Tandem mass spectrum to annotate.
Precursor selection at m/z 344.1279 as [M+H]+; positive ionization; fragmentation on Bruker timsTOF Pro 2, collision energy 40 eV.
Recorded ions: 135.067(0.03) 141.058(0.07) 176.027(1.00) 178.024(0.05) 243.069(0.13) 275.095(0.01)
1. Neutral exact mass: 343.1200
2. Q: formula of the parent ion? C17H19ClN5O+
3. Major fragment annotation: 243.069 C14H12ClN2+, 176.027 C10H7ClN+, 141.058 C10H7N+
4. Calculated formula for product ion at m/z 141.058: C10H7N+
5. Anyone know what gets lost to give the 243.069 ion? C3H7N3O
6. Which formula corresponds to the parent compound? C17H18ClN5O
7. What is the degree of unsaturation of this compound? 11
8. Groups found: methoxy; tertiary amine; benzene ring; pyridine; pyrrolidine; aryl chloride
9. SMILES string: COC1CC(c2ncn[nH]2)N(Cc2cc(Cl)cc3cccnc23)C1
